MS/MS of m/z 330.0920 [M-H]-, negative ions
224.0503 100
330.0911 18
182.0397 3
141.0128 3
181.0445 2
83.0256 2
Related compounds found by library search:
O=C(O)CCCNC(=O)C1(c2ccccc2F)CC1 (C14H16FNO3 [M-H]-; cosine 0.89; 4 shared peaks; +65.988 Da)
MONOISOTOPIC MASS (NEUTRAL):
331.0991
What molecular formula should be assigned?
C16H17N3O3S
Substance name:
N-[4-(3-methyl-2,3,4,5-tetrahydro-1,4-benzoxazepine-4-carbonyl)-1,3-thiazol-2-yl]acetamide
Elucidated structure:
CC(=O)Nc1nc(C(=O)N2Cc3ccccc3OCC2C)cs1
Instrument:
Bruker timsTOF Pro 2
Energy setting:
20 eV
CCS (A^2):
179.0
